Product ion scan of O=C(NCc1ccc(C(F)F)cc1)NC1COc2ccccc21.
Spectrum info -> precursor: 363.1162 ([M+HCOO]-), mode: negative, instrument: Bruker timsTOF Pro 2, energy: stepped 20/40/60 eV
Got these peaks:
strong (>30%): 317.1101 [C17H15F2N2O2-] 274.1048 [C16H14F2NO-] 134.0613 [C8H8NO-]
medium (5-30%): 254.0980 [C16H13FNO-] 181.0583 [C9H7F2N2-] 136.0571 [C8H7FN-] 93.0349 [C6H5O-]
weak (<5%): 297.1037 [C17H14FN2O2-] 131.0374 [C8H5NO-] 119.0504 [C8H7O-] 117.0347 [C8H5O-] 107.0502 [C7H7O-]
